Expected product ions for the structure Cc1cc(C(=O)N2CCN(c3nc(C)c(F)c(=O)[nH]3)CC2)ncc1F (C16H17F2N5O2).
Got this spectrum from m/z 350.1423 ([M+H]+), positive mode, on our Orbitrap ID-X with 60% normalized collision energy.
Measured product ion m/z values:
<pre>
83.0289 ... 0.023
110.0399 ... 0.047
128.0505 ... 1.000
137.0509 ... 0.187
153.0458 ... 0.023
156.0455 ... 0.197
170.0725 ... 0.074
181.0773 ... 0.148
</pre>
